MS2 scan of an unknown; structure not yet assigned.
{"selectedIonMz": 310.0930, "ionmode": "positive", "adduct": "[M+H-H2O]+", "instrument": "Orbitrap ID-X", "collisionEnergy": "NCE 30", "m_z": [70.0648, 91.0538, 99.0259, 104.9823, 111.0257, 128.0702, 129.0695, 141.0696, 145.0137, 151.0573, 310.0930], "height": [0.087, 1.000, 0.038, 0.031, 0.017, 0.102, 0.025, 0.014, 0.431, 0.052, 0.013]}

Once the [M+H-H2O]+ adduct is accounted for, M = 310.0930 + 17.0033 = 327.0963 Da.
5 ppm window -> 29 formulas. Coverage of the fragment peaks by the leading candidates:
C15H21NO3S2 0.0 ppm, 100%
C9H22N5O2PS2 +3.2 ppm, 94%
C12H22FNO4S2 -3.5 ppm, 98%
With 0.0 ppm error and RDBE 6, C15H21NO3S2 fits the fragments better than the alternatives.
Interpretation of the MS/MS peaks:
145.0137 C6H9S2+, loss of C9H11NO2
128.0702 C6H10NO2+, loss of C9H10S2
104.9823 C3H5S2+, loss of C12H15NO2
99.0259 C5H7S+, loss of C10H13NO2S
91.0538 C7H7+, loss of C8H13NO2S2; benzyl/tropylium
70.0648 C4H8N+, loss of C11H12O2S2
It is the C15H21NO3S2 compound drawn as O=C(COCc1ccccc1)NCC1(O)CSCCSC1.
